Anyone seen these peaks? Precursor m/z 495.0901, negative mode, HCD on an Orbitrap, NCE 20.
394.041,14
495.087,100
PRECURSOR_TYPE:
[M-H]-
Give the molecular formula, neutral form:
C21H24N2O8S2
Functional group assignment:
carboxylic acid; sulfonamide; benzene ring
Output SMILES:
CCC(NS(=O)(=O)c1ccc2c(c1)Cc1cc(S(=O)(=O)NC(CC)C(=O)O)ccc1-2)C(=O)O
